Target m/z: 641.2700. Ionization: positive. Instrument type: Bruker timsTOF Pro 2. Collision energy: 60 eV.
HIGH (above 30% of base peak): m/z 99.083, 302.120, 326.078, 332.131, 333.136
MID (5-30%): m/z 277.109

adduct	[2M+Na]+
formula	C16H23NO3S
precursor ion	C32H46N2NaO6S2+
name	2,5-dimethyl-N-[(oxan-4-yl)methyl]-N-(oxetan-3-yl)thiophene-3-carboxamide
smiles	N(CC1CCOCC1)(C(=O)c1cc(C)sc1C)C1COC1
